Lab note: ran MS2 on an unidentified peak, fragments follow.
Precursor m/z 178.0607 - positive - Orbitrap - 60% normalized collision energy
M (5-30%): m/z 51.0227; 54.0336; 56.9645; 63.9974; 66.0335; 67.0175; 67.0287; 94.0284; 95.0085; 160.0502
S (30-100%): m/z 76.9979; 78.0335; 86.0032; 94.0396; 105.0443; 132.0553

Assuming [M+H]+, what neutral mass results? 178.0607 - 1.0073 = 177.0534 Da.
We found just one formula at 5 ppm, C8H7N3O2, with -2.3 ppm error and RDBE 7.
Peak-by-peak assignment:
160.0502 C8H6N3O+, loss of water (H2O)
132.0553 C7H6N3+, loss of formic acid (or H2O + CO) (CH2O2)
The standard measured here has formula C8H7N3O2 and structure Cc1c(C(=O)O)cnc2ccnn12.
